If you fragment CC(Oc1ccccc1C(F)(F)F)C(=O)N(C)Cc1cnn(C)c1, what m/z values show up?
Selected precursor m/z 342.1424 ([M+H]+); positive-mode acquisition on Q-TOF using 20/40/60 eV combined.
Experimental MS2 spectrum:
# m/z intensidad asignación
83.0603 4 C4H7N2+
95.0605 100 C5H7N2+
97.0757 4 C5H9N2+
109.0764 5 C6H9N2+
110.0728 13
124.0875 31 C6H10N3+
137.0714 3 C7H9N2O+
143.0307 3 C7H5F2O+
152.0829 7
166.0979 4 C8H12N3O+
181.1214 3
189.0528 4 C9H8F3O+
322.1377 2 C16H18F2N3O2+
342.1427 79 C16H19F3N3O2+
